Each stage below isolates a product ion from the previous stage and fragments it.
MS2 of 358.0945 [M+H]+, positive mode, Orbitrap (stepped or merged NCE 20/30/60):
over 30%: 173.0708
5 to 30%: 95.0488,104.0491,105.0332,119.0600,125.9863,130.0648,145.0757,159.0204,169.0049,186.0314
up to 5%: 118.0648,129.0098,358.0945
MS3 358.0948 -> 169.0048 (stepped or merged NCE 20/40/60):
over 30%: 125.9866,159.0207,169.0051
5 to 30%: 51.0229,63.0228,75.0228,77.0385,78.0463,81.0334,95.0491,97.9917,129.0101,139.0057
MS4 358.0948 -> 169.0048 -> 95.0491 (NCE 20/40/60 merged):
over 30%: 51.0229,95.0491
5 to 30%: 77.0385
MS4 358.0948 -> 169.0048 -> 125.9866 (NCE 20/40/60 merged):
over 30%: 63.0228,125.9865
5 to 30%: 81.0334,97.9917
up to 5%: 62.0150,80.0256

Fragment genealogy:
C18H17ClN3O3+ -(C10H11N3O)-> C8H6ClO2+ -(C2H3O)-> C6H3ClO+
Formula	C18H16ClN3O3
Smiles	COc1cc(Cl)cc(C(=O)NCCc2nnc(-c3ccccc3)o2)c1
